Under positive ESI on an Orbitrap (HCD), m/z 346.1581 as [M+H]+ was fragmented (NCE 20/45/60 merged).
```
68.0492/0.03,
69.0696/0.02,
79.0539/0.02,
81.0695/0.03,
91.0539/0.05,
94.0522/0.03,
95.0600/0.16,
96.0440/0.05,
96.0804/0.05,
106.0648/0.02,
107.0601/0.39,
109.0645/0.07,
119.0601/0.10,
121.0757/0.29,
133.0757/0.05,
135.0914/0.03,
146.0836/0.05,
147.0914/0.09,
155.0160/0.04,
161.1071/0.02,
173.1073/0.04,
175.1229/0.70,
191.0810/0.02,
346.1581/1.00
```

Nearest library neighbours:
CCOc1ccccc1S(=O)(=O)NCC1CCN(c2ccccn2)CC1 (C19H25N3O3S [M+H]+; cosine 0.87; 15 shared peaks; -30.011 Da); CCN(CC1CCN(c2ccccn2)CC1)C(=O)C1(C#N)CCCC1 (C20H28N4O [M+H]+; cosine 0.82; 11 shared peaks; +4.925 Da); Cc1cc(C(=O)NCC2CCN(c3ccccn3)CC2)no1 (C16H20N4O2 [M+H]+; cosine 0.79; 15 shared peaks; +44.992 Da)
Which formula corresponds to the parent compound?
C18H23N3O2S
Annotate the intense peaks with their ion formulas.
175.1229 C11H15N2+, 147.0914 C9H11N2+, 133.0757 C8H9N2+, 121.0757 C7H9N2+, 119.0601 C7H7N2+, 107.0601 C6H7N2+, 95.0600 C5H7N2+, 91.0539 C7H7+
functional_groups:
sulfonamide; benzene ring; pyridine; piperidine
Q: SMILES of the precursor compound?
c1ccnc(N2CCC(CNS(=O)(=O)c3cccc(C)c3)CC2)c1
